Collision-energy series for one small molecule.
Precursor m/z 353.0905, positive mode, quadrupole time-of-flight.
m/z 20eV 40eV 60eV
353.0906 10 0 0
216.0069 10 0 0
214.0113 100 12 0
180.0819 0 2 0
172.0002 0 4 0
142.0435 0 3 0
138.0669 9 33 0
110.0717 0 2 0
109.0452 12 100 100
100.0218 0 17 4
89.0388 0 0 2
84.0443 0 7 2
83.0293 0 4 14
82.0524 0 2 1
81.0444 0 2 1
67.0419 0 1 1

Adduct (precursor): [M+H]+. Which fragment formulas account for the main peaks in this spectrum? 109.0452 C7H6F+; 100.0218 C4H6NS+. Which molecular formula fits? C15H17FN4OS2. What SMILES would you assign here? O=C(CSc1nnc(NCC=C)s1)N(C)Cc1ccc(F)cc1. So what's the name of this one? N-[(4-fluorophenyl)methyl]-N-methyl-2-({5-[(prop-2-en-1-yl)amino]-1,3,4-thiadiazol-2-yl}sulfanyl)acetamide.
